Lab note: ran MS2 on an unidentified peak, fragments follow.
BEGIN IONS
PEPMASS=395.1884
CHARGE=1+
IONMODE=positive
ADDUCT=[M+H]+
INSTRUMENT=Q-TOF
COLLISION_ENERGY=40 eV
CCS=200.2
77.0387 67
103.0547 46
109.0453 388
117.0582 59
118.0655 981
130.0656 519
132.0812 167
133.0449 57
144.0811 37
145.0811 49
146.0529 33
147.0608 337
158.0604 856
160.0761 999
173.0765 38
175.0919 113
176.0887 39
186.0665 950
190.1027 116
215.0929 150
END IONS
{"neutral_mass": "394.1805", "precursor_ion": "C22H24FN4O2+", "fragments": "186.0665 C10H8N3O+; 160.0761 C10H10NO+; 158.0604 C10H8NO+; 147.0608 C10H8F+; 109.0453 C7H6F+", "diagnostic_ions": "109.0453 = fluorobenzyl; 77.0387 = phenyl", "formula": "C22H23FN4O2", "rdbe": "13", "groups": "amide, alcohol, benzene ring, piperidine, aryl fluoride", "smiles": "Cc1c(C(=O)N2CCC(O)(Cc3cccc(F)c3)CC2)nnn1-c1ccccc1"}
